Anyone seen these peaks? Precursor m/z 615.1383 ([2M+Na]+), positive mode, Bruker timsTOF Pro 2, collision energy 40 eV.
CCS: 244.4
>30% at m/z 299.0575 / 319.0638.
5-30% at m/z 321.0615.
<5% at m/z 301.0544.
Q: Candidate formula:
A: C12H13FN4O2S
Q: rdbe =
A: 8
